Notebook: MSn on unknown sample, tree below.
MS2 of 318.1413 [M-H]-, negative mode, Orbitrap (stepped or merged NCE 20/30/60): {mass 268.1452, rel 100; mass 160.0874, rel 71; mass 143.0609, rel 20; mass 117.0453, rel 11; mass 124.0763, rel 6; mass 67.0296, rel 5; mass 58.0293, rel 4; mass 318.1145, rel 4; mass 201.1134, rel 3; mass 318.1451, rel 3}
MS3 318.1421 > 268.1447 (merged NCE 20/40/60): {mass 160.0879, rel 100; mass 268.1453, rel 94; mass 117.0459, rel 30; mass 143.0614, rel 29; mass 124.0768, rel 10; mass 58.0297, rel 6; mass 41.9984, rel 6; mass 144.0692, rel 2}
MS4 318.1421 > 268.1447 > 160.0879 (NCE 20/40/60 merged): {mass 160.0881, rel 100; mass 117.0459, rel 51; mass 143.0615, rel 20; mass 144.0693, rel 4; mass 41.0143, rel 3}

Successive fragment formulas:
C17H18F2N3O- -(CF2)-> C16H18N3O- -(C7H8O)-> C9H10N3-
Formula: C17H19F2N3O
Smiles: CC(NC(=O)CC1C=CCC1)c1nc2ccccc2n1C(F)F
